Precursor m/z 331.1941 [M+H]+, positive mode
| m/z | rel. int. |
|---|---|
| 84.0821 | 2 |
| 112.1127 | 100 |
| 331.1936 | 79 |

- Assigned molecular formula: C18H23FN4O
- Substructure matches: amide; tertiary amine; benzene ring; piperidine; pyrazole; aryl fluoride
- SMILES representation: Cc1cc(NC(=O)CN2CCCCC2C)n(-c2ccc(F)cc2)n1
- MS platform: Bruker timsTOF Pro 2
- Energy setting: stepped 20/40/60 eV
- CCS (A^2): 178.2
